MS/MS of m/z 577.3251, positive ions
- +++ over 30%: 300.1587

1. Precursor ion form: [2M+Na]+
2. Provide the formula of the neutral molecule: C16H23NO3
3. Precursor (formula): C32H46N2NaO6+
4. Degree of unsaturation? 6
5. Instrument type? Bruker timsTOF Pro 2
6. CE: 20/40/60 eV combined
7. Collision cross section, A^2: 238.8
